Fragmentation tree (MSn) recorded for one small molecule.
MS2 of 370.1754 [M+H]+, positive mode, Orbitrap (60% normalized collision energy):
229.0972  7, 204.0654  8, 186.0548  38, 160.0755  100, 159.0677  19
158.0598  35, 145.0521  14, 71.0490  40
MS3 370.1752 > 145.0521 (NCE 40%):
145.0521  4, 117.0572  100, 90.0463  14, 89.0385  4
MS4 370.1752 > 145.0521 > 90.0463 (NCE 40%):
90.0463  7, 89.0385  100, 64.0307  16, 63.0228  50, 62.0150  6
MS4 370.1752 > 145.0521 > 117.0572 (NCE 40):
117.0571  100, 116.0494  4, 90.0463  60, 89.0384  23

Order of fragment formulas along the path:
C20H24N3O4+ -(C11H17N2O3)-> C9H7NO+ -(C2HNO)-> C7H6+
C20H24N3O4+ -(C11H17N2O3)-> C9H7NO+ -(CO)-> C8H7N+
Write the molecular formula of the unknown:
C20H23N3O4
Structure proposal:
COc1ccc2nccc(C(=O)N3CCN(C(=O)C4CCCO4)CC3)c2c1
